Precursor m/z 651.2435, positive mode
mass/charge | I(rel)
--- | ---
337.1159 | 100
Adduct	[2M+Na]+
Formula	C17H18N2O4
Fragments	337.1159 C17H18N2NaO4+
Rdbe	10
Instrument	Bruker timsTOF Pro 2
Collision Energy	20 eV
Ccs	258.3
